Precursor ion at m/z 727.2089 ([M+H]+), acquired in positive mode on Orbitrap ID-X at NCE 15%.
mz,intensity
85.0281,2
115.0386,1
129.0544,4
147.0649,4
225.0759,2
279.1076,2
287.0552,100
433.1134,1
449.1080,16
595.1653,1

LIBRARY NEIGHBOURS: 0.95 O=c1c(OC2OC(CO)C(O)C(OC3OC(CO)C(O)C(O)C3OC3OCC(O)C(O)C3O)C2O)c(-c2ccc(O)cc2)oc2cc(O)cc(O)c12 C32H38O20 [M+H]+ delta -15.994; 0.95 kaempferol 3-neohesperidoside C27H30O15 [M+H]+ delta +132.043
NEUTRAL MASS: 726.2007
FORMULA: C32H38O19
FRAGMENTS: 449.1080 C21H21O11+; 287.0552 C15H11O6+; 147.0649 C6H11O4+; 129.0544 C6H9O3+
CLASS: Phenylpropanoids and polyketides > Flavonoids
NP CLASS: Shikimates and Phenylpropanoids > Flavonoids > Flavonols
SMILES: CC1OC(OCC2OC(Oc3c(-c4ccc(O)cc4)oc4cc(O)cc(O)c4c3=O)C(OC3OCC(O)C(O)C3O)C(O)C2O)C(O)C(O)C1O
NAME: Camelliaside B
